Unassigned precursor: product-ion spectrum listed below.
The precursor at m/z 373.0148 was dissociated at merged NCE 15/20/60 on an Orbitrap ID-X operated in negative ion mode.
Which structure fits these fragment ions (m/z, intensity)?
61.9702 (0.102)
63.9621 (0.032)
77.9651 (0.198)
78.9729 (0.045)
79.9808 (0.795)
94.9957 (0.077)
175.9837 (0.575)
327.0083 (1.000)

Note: [M+HCOO]- assumed; M = 373.0148 - 44.9982 = 328.0166 Da.
At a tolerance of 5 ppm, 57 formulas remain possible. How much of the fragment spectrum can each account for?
C12H9FN2O6S +0.2 ppm, 100%
C9H14Cl2N4O3S +0.7 ppm, 100%
C10H11F3N2O3S2 +0.8 ppm, 100%
C8H14ClN4O4PS +1.2 ppm, 100%
Product-ion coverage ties C10H11F3N2O3S2 with C12H9FN2O6S; formula assigned as C10H11F3N2O3S2 (+0.8 ppm, RDBE 5).
Sub-formulas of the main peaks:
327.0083 C10H10F3N2O3S2-, loss of formic acid from the adduct (CH2O2)
94.9957 C5H3S-, loss of C6H9F3N2O5S
79.9808 H2NO2S-, loss of C11H10F3NO3S
78.9729 HNO2S-, loss of C11H11F3NO3S
77.9651 NO2S-, loss of C11H12F3NO3S
63.9621 O2S-, loss of C11H12F3N2O3S
61.9702 NOS-, loss of C11H12F3NO4S
Product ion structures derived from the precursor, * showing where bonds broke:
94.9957 *Cc1ccc(*)s1
79.9808 *S(N)(=O)=O
78.9729 *S(N)(=O)=O
77.9651 *S(N)(=O)=O
Identified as NS(=O)(=O)c1ccc(CC(=O)NC2(C(F)(F)F)CC2)s1 (molecular formula C10H11F3N2O3S2).
